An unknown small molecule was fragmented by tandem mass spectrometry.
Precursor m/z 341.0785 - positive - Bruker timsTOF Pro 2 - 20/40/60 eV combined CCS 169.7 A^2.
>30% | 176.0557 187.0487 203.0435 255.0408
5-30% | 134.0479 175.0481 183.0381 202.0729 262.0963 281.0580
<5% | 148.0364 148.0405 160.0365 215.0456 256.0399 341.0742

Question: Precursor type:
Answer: [M+H]+
Question: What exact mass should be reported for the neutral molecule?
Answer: 340.0705
Question: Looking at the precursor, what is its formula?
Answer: C12H16F3N2O4S+
Question: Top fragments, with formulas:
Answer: 281.0580 C12H13N2O4S+, 255.0408 C8H10F3N2O2S+, 203.0435 C8H6F3N2O+, 187.0487 C8H6F3N2+, 175.0481 C7H6F3N2+, 160.0365 C7H5F3N+
Question: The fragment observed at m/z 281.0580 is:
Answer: C12H13N2O4S+
Question: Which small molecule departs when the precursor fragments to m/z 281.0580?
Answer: F3H3
Question: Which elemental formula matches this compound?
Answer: C12H15F3N2O4S
Question: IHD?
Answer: 5
Question: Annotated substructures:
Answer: amide; methoxy; aniline nitrogen; sulfonamide; benzene ring; trifluoromethyl
Question: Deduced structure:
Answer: COC(C)C(=O)Nc1cc(C(F)(F)F)ccc1NS(C)(=O)=O
